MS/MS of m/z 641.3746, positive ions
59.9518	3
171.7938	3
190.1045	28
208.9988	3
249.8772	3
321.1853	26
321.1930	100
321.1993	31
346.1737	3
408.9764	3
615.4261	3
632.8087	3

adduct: [2M+H]+
formula: C16H24N4O3
precursor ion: C32H49N8O6+
fragments: 321.1930 C16H25N4O3+
rdbe: 7
instrument: Bruker timsTOF Pro 2
collision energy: 40 eV
ccs: 240.6
